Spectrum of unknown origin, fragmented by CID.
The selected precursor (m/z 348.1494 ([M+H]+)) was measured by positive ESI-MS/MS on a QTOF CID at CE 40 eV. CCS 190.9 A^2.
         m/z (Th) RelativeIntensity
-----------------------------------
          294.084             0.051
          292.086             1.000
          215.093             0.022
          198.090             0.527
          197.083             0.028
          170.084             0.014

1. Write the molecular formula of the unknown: C16H21N5O2S
2. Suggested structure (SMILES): CNS(=O)(=O)c1ccc2c(c1)nc(-c1cnn(C(C)(C)C)c1)n2C
